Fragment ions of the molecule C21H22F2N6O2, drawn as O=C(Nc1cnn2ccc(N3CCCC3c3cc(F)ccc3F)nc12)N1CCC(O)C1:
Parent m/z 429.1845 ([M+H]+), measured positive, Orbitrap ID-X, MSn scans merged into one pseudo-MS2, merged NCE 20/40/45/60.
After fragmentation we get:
MAJOR [over 30%] at m/z 127.035,133.051,160.062,188.056.
MODERATE [5 to 30%] at m/z 52.018,57.013,70.065,79.029,101.020,106.040,167.067,429.184.
